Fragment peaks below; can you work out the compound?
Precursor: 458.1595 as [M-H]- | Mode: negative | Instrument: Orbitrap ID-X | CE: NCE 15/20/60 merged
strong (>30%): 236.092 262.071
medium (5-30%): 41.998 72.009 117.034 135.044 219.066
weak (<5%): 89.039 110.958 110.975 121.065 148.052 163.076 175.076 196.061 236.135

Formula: C27H25NO6
Name: Fmoc-DOPA(acetonide)-OH
Smiles: c12ccccc1C(COC(=O)NC(Cc1ccc3c(c1)OC(C)(C)O3)C(=O)O)c1ccccc1-2
